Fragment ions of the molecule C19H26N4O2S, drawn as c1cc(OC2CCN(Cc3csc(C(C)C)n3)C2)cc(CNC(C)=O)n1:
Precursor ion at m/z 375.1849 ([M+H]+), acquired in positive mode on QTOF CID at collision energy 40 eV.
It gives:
<Mz>140.053 209.111 70.995 142.049 125.071</Mz>
<abundance>100 29 6 5 3</abundance>
